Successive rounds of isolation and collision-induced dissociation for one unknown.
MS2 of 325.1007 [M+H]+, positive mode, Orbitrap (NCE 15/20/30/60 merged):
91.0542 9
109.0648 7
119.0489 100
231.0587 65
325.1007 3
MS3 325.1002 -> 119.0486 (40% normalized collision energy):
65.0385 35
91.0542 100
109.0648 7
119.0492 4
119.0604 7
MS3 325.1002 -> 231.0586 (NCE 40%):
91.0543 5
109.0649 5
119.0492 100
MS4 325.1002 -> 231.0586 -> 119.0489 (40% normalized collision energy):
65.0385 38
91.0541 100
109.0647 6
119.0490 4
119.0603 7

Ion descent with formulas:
C18H17N2O2S+ -(C10H10N2OS)-> C8H7O+
C18H17N2O2S+ -(C6H6O)-> C12H11N2OS+ -(C4H4N2S)-> C8H7O+
formula	C18H16N2O2S
smiles	C(Oc1ccccc1)c1csc(NC(=O)c2ccc(C)cc2)n1
name	4-methyl-N-[4-(phenoxymethyl)-1,3-thiazol-2-yl]benzamide
